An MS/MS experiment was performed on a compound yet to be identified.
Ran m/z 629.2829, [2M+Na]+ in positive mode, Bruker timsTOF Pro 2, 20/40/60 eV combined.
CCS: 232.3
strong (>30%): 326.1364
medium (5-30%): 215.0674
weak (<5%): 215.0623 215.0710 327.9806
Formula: C17H21NO4
Smiles: O=C(O)C1CCCCN1C(=O)Cc1ccc2c(c1)CCCO2
Name: 1-[2-(3,4-dihydro-2H-1-benzopyran-6-yl)acetyl]piperidine-2-carboxylic acid
